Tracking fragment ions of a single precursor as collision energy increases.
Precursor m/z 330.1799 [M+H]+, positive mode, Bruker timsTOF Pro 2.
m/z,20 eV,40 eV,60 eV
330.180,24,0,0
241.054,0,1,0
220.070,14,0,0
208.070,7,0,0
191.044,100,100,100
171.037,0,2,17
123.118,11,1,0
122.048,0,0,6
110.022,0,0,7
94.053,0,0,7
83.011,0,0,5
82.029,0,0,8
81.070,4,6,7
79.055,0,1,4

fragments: 220.070 C8H9F3N3O+; 191.044 C7H6F3N2O+; 171.037 C7H5F2N2O+; 123.118 C9H15+
formula: C16H22F3N3O
smiles: Cc1nn(CC(F)(F)F)cc1C(=O)N1CC2(CCC2)C1C(C)C
